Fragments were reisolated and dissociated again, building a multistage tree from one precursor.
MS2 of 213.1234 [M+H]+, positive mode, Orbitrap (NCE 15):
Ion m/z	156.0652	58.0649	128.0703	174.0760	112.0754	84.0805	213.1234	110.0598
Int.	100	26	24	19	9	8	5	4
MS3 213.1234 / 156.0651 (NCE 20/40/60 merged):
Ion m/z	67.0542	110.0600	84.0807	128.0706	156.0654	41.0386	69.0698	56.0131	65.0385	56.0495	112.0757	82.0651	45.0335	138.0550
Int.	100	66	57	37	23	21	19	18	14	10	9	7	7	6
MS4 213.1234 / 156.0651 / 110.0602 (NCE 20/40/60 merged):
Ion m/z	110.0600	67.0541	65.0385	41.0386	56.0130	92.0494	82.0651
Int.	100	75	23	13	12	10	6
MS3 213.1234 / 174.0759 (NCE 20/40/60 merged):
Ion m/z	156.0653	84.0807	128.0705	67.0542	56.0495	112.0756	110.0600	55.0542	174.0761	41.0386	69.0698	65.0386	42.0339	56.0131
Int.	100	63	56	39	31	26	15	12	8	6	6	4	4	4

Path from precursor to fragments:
C10H17N2O3+, minus C3H7N gives C7H10NO3+, minus CH2O2 gives C6H8NO+
Formula: C10H16N2O3
Smiles: O=C(O)C1CCN(C(=O)NC2CC2)CC1
